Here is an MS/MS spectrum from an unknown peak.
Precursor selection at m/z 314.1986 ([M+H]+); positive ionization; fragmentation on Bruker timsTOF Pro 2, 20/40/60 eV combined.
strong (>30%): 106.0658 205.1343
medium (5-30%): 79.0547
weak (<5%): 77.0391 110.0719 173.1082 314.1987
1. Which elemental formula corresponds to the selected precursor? C17H24N5O+
2. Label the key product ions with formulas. 205.1343 C12H17N2O+, 173.1082 C11H13N2+, 110.0719 C5H8N3+, 106.0658 C7H8N+, 77.0391 C6H5+
3. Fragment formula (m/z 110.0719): C5H8N3+
4. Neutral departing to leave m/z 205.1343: C5H7N3
5. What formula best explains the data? C17H23N5O
6. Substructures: methoxy; tertiary amine; pyridine; pyrrolidine
7. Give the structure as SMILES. COC1CC(c2nnc3n2CCC3)N(Cc2cccnc2C)C1
